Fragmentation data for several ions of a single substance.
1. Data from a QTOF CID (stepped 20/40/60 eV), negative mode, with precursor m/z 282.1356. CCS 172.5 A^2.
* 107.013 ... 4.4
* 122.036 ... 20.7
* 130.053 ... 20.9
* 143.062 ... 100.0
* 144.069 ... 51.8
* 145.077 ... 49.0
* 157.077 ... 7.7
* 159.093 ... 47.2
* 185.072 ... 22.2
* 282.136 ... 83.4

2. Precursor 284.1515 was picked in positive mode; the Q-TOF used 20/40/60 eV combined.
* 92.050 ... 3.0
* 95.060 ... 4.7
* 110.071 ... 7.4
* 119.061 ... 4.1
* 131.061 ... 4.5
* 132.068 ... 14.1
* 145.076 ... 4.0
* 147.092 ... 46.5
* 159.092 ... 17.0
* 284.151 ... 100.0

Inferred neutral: 283.1429 from 282.1356 as [M-H]-, 283.1442 from 284.1515 as [M+H]+
{"formula": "C15H17N5O", "fragments": "from the [M-H]- precursor, 185.072 C11H9N2O-; 159.093 C10H11N2-; 145.077 C9H9N2-; 144.069 C9H8N2-; 143.062 C9H7N2-", "smiles": "CCc1nc2ccccc2n1CC(=O)Nc1cnn(C)c1", "name": "2-(2-ethyl-1H-1,3-benzodiazol-1-yl)-N-(1-methyl-1H-pyrazol-4-yl)acetamide"}
